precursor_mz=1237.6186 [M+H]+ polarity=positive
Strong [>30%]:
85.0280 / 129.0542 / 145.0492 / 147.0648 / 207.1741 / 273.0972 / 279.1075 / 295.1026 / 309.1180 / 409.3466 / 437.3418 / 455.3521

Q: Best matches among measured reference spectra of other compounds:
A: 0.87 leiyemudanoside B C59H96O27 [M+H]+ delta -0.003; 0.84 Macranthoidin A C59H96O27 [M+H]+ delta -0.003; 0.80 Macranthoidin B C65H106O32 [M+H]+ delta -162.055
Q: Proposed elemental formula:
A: C59H96O27
Q: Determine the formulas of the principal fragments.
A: 309.1180 C12H21O9+, 279.1075 C11H19O8+, 147.0648 C6H11O4+, 129.0542 C6H9O3+, 85.0280 C4H5O2+
Q: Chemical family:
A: Lipids and lipid-like molecules > Prenol lipids
Q: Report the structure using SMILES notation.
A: CC1OC(OCC2OC(OCC3OC(OC(=O)C45CCC(C)(C)CC4C4=CCC6C7(C)CCC(OC8OCC(O)C(O)C8OC8OC(CO)C(O)C(O)C8O)C(C)(CO)C7CCC6(C)C4(C)CC5)C(O)C(O)C3O)C(O)C(O)C2O)C(O)C(O)C1O
Q: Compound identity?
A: Cauloside F
Q: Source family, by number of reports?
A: Ranunculaceae
Q: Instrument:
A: Orbitrap ID-X
Q: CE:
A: 20% (normalized)
